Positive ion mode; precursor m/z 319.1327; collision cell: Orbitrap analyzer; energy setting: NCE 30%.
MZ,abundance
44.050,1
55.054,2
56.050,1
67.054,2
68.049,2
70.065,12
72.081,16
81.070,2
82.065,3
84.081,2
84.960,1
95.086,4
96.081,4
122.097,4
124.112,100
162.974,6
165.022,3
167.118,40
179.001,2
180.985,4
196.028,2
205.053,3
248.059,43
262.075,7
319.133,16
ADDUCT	[M+H]+
CANDIDATE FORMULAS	C11H16F2N6O3 (+0.7 ppm), C16H19ClN4O (+2.2 ppm), C18H19FO4 (-4.1 ppm); 27 CHNOPSFCl formulas within 5 ppm
FORMULA	C16H19ClN4O
PRECURSOR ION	C16H20ClN4O+
DIAGNOSTIC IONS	84.081 = tetrahydropyridinium (piperidine type)
GROUPS	tertiary amine; benzene ring; piperidine; aryl chloride
SMILES	Clc1cccc(-c2nnc(NC3CCN(C4CC4)CC3)o2)c1
